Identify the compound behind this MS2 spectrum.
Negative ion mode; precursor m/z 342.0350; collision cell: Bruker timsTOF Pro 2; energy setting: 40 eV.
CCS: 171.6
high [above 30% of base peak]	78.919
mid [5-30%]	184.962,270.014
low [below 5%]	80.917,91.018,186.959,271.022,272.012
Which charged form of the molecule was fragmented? [M-H]-
Propose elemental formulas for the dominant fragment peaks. 270.014 C11H13BrNO2-, 184.962 C7H6BrO-, 78.919 Br-
Is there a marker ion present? 78.919 = bromide
Give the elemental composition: C14H18BrNO4
Ring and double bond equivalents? 6
Structural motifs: carboxylic acid; amide; methoxy; benzene ring; aryl bromide
Compound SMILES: COc1cc(C(=O)N(CCC(=O)O)C(C)C)ccc1Br
